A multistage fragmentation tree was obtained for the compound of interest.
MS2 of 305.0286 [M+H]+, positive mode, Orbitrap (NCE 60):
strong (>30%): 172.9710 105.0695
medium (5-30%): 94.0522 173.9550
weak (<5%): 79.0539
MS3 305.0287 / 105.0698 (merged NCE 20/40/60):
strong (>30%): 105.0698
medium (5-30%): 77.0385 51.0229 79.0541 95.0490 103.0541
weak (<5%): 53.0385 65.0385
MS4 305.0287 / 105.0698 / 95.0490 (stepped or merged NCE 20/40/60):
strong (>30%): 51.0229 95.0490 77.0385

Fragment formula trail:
C14H14BrN2O+, minus C6H5BrN2O gives C8H9+
Give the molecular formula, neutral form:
C14H13BrN2O
Which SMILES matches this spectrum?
Cc1ccccc1CC(=O)Nc1ccc(Br)cn1
